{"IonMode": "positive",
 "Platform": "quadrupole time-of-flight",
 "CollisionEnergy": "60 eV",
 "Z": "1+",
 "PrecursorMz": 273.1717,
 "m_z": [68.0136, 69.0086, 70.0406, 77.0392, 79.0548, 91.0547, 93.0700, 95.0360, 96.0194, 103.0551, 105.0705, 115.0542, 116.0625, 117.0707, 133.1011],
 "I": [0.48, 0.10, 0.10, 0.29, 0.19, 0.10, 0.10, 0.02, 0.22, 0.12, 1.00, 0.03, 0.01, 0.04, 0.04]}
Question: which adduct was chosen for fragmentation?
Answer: [M+H]+
Question: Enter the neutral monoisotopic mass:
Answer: 272.1637
Question: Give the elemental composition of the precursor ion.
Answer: C15H21N4O+
Question: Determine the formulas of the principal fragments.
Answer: 133.1011 C10H13+, 117.0707 C9H9+, 96.0194 C3H2N3O+, 93.0700 C7H9+, 91.0547 C7H7+, 79.0548 C6H7+, 77.0392 C6H5+, 70.0406 C2H4N3+
Question: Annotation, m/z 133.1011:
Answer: C10H13+
Question: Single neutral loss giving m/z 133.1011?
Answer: C5H8N4O
Question: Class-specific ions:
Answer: 77.0392 = phenyl
Question: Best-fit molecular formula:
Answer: C15H20N4O
Question: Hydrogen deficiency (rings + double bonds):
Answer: 8
Question: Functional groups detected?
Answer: amide; benzene ring
Question: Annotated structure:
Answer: c1nnn(CC)c1C(=O)NC(C)(C)c1cccc(C)c1
